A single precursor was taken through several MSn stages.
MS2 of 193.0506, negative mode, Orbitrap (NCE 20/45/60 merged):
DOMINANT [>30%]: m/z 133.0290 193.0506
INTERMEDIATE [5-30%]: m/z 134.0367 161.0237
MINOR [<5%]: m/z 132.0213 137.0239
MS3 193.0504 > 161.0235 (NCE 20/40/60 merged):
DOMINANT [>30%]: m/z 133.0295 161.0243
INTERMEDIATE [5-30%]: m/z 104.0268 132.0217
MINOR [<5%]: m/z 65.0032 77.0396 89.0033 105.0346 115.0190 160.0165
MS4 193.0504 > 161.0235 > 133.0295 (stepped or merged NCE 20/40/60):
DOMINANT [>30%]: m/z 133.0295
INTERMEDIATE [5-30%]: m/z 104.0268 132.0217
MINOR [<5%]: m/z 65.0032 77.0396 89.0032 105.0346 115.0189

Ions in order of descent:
C10H9O4- -(CH4O)-> C9H5O3- -(CO)-> C8H5O2-
Q: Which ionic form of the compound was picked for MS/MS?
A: [M-H]-
Q: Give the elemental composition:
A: C10H10O4
Q: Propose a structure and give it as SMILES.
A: COC(=O)C=Cc1ccc(O)c(O)c1
Q: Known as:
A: Methyl caffeate
Q: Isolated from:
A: Actaea racemosa, Phellodendron chinense, Phellodendron amurense, Perilla frutescens, among others
